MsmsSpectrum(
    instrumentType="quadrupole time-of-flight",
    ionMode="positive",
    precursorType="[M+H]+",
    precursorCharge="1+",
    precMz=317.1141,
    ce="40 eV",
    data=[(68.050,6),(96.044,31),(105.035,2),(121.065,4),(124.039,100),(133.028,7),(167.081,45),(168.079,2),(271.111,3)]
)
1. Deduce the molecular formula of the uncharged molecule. C16H16N2O5
2. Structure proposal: Cc1noc(C(=O)N2CCOc3ccccc3C2C(=O)O)c1C
